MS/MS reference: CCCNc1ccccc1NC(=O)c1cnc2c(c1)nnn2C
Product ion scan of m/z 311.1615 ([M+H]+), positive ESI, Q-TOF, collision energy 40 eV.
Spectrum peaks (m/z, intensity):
208.0747/57
161.0461/118 "C7H5N4O+"
133.0400/999 "C7H5N2O+"
119.0607/57 "C7H7N2+"
106.0289/189
105.0449/347 "C6H5N2+"
93.0209/41
78.0338/208
